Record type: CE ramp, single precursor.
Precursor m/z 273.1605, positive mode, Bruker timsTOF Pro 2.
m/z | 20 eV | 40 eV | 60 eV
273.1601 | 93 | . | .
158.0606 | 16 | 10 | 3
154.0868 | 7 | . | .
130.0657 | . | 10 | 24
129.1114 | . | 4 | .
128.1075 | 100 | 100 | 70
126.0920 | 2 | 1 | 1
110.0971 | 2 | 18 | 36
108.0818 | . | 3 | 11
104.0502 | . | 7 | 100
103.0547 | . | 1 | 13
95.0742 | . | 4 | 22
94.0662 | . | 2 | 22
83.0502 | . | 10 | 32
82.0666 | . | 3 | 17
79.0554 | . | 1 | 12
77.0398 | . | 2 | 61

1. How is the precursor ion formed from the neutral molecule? [M+H]+
2. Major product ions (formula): 158.0606 C10H8NO+, 130.0657 C9H8N+, 128.1075 C7H14NO+, 110.0971 C7H12N+, 108.0818 C7H10N+, 95.0742 C6H9N+, 94.0662 C6H8N+, 83.0502 C5H7O+
3. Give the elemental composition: C16H20N2O2
4. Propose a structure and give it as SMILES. OCC1CCN(Cc2cc(-c3ccccc3)no2)CC1
